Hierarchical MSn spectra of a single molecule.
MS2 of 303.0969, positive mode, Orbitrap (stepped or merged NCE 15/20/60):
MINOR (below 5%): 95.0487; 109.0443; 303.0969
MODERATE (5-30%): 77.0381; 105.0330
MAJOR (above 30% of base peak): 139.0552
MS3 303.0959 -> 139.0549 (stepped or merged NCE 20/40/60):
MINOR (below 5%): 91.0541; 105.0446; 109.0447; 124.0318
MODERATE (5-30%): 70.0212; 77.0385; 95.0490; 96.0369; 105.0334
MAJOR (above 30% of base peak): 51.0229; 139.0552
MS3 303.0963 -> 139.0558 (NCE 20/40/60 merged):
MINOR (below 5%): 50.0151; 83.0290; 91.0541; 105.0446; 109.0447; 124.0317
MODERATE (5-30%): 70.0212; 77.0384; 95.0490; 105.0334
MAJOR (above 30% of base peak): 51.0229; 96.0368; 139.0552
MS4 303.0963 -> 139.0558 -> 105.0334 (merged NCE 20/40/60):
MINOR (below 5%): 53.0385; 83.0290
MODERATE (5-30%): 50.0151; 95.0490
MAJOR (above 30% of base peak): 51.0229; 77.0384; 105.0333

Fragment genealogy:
C16H16FN2OS+ -(C8H8N2S)-> C8H8FO+ -(CH3F)-> C7H5O+
Q: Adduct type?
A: [M+H]+
Q: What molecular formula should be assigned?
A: C16H15FN2OS
Q: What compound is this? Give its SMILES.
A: COc1ccc(CSc2nc3ccccc3n2C)cc1F
Q: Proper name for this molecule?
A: 2-[(3-fluoro-4-methoxybenzyl)sulfanyl]-1-methyl-1H-benzimidazole
